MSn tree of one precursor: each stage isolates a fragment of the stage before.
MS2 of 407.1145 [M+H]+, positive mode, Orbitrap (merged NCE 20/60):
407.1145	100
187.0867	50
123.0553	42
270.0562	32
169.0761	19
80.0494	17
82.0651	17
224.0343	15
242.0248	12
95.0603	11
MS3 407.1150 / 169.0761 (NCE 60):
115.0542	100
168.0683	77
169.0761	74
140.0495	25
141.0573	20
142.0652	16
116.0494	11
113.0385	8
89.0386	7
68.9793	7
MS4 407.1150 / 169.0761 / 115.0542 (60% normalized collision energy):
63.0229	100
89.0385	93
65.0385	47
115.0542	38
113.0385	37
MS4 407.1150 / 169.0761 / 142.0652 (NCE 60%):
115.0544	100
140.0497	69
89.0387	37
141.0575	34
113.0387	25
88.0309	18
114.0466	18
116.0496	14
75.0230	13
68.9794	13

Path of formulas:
C19H18F3N4OS+, minus C8H9F3N2OS gives C11H9N2+, minus C2H2N2 gives C9H7+
C19H18F3N4OS+, minus C8H9F3N2OS gives C11H9N2+, minus CHN gives C10H8N+
- Determine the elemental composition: C19H17F3N4OS
- Canonical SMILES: NC(=O)c1cnccc1N1CCC(c2nc3cc(C(F)(F)F)ccc3s2)CC1
